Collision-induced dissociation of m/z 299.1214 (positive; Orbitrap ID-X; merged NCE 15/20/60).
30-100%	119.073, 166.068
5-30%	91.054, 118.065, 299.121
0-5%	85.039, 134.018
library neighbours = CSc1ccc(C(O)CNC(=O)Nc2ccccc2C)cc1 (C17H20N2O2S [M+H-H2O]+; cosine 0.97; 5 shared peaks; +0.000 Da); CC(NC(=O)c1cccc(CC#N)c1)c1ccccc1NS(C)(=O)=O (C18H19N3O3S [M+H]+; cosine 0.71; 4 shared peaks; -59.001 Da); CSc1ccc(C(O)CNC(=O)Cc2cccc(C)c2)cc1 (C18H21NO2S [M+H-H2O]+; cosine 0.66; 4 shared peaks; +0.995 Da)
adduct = [M+H-H2O]+
neutral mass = 316.1245
formula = C17H20N2O2S
fragments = 166.068 C9H12NS+, 119.073 C8H9N+, 118.065 C8H8N+, 91.054 C7H7+
smiles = CSc1ccc(C(O)CNC(=O)NCc2ccccc2)cc1
